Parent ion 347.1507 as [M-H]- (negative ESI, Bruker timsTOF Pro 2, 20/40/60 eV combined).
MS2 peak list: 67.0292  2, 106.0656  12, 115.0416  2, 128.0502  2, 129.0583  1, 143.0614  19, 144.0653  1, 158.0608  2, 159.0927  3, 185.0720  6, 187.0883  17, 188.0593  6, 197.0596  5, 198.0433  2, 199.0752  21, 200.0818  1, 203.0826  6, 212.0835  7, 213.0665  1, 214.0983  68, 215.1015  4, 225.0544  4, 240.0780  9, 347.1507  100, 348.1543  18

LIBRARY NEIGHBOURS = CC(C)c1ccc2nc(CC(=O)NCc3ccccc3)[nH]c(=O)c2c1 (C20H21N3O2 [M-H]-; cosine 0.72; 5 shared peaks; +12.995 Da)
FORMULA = C20H20N4O2
SMILES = Cc1ccc(NC(=O)CN(C)C(=O)c2cccc(-n3cccn3)c2)cc1
